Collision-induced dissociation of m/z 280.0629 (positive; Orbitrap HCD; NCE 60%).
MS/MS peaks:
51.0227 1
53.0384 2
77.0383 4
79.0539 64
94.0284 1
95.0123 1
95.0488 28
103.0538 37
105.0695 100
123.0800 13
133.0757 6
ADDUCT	[M+H]+
FORMULA	C13H13NO4S
DIAGNOSTIC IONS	77.0383 = phenyl
RDBE	8
GROUPS	amide; sulfonamide; benzene ring; furan
SMILES	Cc1ccc(S(=O)(=O)NC(=O)c2ccco2)cc1C
